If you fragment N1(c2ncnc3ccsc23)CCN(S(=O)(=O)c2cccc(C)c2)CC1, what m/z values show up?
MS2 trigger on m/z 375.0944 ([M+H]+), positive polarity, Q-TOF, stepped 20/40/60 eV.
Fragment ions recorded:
136.010 | 17 C6H4N2S+
151.032 | 2
152.029 | 6 C6H6N3S+
164.029 | 15 C7H6N3S+
165.036 | 27
177.038 | 3
178.044 | 12 C8H8N3S+
187.099 | 4
193.067 | 3
219.071 | 5 C10H11N4S+
220.078 | 3
375.096 | 100 C17H19N4O2S2+
